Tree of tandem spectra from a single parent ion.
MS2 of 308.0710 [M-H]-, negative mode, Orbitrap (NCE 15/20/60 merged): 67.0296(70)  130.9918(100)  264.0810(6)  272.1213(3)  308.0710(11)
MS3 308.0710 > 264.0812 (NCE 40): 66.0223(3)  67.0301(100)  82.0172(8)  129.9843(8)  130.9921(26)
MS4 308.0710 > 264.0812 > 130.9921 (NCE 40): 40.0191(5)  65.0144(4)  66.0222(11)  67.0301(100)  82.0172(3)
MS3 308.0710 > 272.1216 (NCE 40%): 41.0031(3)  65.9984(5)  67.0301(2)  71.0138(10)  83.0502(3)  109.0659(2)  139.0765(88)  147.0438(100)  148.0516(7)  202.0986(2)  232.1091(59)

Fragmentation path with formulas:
C13H14N3O4S- -(CO2)-> C12H14N3O2S- -(C9H11N)-> C3H3N2O2S-
1. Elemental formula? C13H15N3O4S
2. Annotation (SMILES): CC(C)(C(=O)O)c1ccc(NS(=O)(=O)c2cnc[nH]2)cc1
